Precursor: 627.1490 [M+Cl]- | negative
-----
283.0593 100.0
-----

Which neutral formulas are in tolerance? C21H32N6O12S (-0.5 ppm), C28H32O14 (+0.7 ppm), C21H29ClF3N10O3P (-1.1 ppm), C27H30F2N4O7S (-1.2 ppm); 408 CHNOPSFCl formulas within 5 ppm
Neutral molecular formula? C28H32O14
Structure, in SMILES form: O1C(COC2OC(C)C(O)C(O)C2O)C(O)C(O)C(O)C1Oc1cc(O)c2c(=O)c(-c3ccc(OC)cc3)coc2c1
Instrument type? Orbitrap ID-X
Energy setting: merged NCE 20/30/60
